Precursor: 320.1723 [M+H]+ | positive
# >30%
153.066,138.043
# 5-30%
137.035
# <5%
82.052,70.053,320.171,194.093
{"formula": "C15H21N5O3", "name": "1-(5-methoxy-1,3-dimethyl-1H-pyrazole-4-carbonyl)-3-(3-methyl-1,2,4-oxadiazol-5-yl)piperidine", "smiles": "COc1c(C(=O)N2CCCC(c3nc(C)no3)C2)c(C)nn1C", "instrument": "Bruker timsTOF Pro 2", "collision_energy": "20/40/60 eV combined", "ccs": "169.6"}
